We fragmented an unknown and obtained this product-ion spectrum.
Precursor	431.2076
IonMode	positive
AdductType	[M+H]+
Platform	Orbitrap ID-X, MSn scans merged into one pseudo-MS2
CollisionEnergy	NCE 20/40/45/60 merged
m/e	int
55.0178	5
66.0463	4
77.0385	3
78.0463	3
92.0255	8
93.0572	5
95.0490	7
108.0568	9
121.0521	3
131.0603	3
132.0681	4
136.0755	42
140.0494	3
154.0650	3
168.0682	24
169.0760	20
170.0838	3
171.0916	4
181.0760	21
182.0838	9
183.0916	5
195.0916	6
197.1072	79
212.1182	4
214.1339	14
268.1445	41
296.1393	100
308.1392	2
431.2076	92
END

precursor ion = C25H27N4O3+
formula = C25H26N4O3
rdbe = 15
smiles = COc1cccc(N2CC(C(=O)N3CCC(c4ccc5cccnc5n4)CC3)CC2=O)c1
